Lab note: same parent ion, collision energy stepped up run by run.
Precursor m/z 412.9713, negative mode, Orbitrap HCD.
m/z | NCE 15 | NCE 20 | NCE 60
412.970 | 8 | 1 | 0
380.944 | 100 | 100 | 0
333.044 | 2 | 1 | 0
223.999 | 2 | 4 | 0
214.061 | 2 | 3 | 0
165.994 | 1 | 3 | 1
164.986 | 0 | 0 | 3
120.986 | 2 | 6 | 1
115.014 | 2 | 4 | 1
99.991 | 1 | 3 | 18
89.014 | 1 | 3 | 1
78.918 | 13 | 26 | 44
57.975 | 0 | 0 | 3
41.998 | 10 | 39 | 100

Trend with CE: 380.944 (C13H7BrFN4O2S-) dominant early, 41.998 (CNO-) dominant late.
- Precursor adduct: [M-H]-
- Key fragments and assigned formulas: 380.944 C13H7BrFN4O2S-, 41.998 CNO-
- Neutral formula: C14H12BrFN4O3S
- Inferred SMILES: c1(C(=O)NNC(=O)OC)nc(SCc2ccc(F)cc2)ncc1Br
